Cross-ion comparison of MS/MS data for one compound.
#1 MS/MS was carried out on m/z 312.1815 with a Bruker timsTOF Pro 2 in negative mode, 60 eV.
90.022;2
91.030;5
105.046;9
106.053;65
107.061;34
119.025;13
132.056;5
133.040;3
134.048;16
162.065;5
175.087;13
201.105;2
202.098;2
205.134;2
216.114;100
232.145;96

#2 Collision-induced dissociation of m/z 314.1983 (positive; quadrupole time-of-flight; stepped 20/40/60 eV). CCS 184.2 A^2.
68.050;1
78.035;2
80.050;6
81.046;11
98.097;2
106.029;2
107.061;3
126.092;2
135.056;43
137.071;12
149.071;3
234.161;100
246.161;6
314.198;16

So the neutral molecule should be 313.1888 from 312.1815 as [M-H]-, 313.1910 from 314.1983 as [M+H]+.
Which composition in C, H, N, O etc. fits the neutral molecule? C17H23N5O. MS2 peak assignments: from the [M-H]- precursor, 232.145 C13H18N3O-, 216.114 C12H14N3O-, 119.025 C6H3N2O-, 107.061 C6H7N2-, 106.053 C6H6N2-. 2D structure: CC1CCN(C(=O)c2ccc(N(C)Cc3ncc[nH]3)nc2)CC1.
